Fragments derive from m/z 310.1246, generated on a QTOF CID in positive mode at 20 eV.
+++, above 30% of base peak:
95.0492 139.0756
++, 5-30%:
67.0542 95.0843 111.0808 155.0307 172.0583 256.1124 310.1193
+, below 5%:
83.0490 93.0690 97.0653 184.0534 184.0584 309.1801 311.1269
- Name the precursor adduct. [M+H-H2O]+
- Exact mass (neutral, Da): 327.1282
- Precursor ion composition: C16H18F2NO3+
- For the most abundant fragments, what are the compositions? 256.1124 C16H15FNO+; 172.0583 C8H8F2NO+; 155.0307 C8H5F2O+; 139.0756 C8H11O2+; 111.0808 C7H11O+; 95.0843 C7H11+; 95.0492 C6H7O+; 67.0542 C5H7+
- Determine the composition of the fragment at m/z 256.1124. C16H15FNO+
- Lost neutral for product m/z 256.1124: FH3O2
- Formula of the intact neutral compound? C16H19F2NO4
- Determine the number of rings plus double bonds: 7
- Functional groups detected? carboxylic acid, amide, benzene ring, aryl fluoride
- 2D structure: Cc1cc(F)c(C(=O)NCC(C(=O)O)C2CCOCC2)c(F)c1
